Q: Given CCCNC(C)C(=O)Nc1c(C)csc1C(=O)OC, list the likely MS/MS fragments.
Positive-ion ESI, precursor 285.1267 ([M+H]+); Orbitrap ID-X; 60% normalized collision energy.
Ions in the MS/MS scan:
41.039 = 4 (C3H5+)
43.054 = 5 (C3H7+)
44.049 = 49 (C2H6N+)
86.096 = 100 (C5H12N+)
